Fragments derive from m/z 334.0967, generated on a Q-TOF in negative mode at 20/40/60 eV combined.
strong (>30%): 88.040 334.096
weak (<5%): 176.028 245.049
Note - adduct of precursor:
[M-H]-
Formula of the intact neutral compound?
C16H18ClN3O3
What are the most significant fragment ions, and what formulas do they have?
88.040 C3H6NO2-
Report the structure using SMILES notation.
Cc1nn(-c2ccc(Cl)cc2)c(C)c1CC(=O)NC(C)C(=O)O
